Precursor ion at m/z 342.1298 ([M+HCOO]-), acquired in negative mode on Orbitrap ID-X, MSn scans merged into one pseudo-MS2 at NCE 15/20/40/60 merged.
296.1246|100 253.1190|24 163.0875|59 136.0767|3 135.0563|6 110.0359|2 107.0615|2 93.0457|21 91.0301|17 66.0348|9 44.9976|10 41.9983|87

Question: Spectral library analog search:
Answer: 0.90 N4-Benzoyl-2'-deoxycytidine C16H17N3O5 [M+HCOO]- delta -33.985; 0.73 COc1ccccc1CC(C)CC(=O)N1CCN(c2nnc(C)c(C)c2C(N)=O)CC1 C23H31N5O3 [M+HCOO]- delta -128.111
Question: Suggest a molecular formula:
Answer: C13H19N3O5
Question: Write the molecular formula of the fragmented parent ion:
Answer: C14H20N3O7-
Question: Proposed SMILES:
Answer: CC(C)C(=O)Nc1ccn(C2CC(O)C(CO)O2)c(=O)n1
